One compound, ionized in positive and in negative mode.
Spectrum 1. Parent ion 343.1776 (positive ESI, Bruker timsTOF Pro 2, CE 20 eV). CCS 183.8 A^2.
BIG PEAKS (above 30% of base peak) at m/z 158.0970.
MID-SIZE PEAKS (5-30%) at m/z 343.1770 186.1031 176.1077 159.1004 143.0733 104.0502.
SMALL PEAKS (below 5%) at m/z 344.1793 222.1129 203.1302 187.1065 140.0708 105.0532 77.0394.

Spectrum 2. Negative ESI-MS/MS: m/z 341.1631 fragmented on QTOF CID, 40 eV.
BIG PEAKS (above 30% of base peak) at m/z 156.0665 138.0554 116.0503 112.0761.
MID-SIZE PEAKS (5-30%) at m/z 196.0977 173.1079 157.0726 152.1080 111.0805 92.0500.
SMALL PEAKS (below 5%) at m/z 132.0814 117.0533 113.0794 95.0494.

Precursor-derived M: 342.1703 from 343.1776 as [M+H]+, 342.1704 from 341.1631 as [M-H]-.
formula	C18H22N4O3
fragments	from the [M+H]+ precursor, 186.1031 C11H12N3+, 140.0708 C7H10NO2+
smiles	CC(C)(NC(=O)C1CCC(C(=O)O)C1)c1cn(-c2ccccc2)nn1
